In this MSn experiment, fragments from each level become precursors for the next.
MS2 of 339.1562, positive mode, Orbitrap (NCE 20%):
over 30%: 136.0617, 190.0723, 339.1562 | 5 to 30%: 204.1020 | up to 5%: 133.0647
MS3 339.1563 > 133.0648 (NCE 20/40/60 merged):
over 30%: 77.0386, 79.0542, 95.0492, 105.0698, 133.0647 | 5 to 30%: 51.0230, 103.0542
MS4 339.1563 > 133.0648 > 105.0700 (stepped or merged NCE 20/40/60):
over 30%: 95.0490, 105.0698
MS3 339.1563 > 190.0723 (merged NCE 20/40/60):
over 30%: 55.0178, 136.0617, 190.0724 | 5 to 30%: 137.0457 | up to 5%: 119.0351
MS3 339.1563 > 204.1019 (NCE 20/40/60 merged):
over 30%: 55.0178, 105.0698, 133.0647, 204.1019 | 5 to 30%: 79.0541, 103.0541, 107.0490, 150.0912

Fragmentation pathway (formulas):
C17H19N6O2+ -(C8H10N6O)-> C9H9O+ -(CO)-> C8H9+
C17H19N6O2+ -(C9H11NO)-> C8H8N5O+
C17H19N6O2+ -(C5H5N5)-> C12H14NO2+
- Adduct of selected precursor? [M+H]+
- Formula: C17H18N6O2
- Candidate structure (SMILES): Nc1ncnc2c1ncn2CCC(=O)NC1COc2ccccc2C1
